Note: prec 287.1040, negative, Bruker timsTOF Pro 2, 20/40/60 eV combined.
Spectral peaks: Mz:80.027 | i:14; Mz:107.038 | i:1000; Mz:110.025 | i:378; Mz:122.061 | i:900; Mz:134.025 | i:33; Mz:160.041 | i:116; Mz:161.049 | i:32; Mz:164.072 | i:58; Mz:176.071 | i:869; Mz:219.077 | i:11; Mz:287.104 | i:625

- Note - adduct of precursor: [M-H]-
- Based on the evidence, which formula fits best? C15H16N2O4
- Structure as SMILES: COc1cccc(NC(=O)CCNC(=O)c2ccoc2)c1
- Name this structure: 3-[(furan-3-yl)formamido]-N-(3-methoxyphenyl)propanamide
